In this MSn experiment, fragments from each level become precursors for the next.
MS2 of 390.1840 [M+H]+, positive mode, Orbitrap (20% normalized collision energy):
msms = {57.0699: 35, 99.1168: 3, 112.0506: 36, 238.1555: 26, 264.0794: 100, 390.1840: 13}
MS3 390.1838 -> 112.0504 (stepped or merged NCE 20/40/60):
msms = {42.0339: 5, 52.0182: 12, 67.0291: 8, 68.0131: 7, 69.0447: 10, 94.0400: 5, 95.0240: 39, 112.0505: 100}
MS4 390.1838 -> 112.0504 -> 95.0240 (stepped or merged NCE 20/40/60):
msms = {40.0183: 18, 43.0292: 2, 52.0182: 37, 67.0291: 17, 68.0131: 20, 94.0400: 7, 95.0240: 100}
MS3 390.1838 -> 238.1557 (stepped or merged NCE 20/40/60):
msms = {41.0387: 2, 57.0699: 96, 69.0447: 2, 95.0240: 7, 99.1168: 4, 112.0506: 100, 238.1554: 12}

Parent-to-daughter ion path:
C17H26F2N3O5+ -(C13H20F2O4)-> C4H6N3O+ -(H3N)-> C4H3N2O+
What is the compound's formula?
C17H25F2N3O5
Output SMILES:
CCCC(CCC)C(=O)Nc1ccn(C2OC(CO)C(O)C2(F)F)c(=O)n1
